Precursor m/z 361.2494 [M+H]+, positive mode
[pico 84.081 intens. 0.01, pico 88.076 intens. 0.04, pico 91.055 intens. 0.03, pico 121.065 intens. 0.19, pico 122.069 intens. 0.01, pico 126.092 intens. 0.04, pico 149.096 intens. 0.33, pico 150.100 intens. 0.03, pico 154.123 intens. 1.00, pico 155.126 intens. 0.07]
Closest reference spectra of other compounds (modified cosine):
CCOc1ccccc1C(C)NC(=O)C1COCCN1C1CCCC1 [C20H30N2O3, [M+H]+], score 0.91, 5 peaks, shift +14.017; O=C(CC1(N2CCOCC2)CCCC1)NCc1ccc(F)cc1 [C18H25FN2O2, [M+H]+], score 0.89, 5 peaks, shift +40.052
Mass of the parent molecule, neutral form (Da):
360.2413
Which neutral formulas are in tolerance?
C21H32N2O3 (+2.3 ppm), C19H34F2N2S (+2.9 ppm), C18H33F5O (-8.4 ppm); 21 CHNOPSFCl formulas within 10 ppm
Neutral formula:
C21H32N2O3
Annotated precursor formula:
C21H33N2O3+
Exercise: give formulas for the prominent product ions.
154.123 C9H16NO+, 149.096 C10H13O+, 121.065 C8H9O+
Which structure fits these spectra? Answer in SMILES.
COc1ccccc1C(C)(C)NC(=O)CC1(N2CCOCC2)CCCC1
Instrument:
Bruker timsTOF Pro 2
Collision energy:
40 eV
CCS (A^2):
187.0
